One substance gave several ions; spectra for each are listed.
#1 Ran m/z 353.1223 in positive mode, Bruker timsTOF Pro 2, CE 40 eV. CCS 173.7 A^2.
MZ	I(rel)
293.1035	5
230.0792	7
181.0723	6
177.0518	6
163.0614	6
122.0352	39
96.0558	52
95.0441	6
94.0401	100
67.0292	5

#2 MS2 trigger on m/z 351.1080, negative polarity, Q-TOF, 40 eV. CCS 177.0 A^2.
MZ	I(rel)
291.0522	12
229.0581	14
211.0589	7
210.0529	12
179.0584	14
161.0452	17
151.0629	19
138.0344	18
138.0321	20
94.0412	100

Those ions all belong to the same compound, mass 352.1150 from 353.1223 as [M+H]+, 352.1153 from 351.1080 as [M-H]-.
{"formula": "C16H15F3N4O2", "fragments": "from the [M-H]- precursor, 210.0529 C11H7F3N-; 179.0584 C7H7N4O2-; 161.0452 C7H5N4O-; 151.0629 C6H7N4O-; 94.0412 C4H4N3-", "smiles": "C1C(O)CN(C(=O)c2nccnc2N)C1c1cccc(C(F)(F)F)c1"}
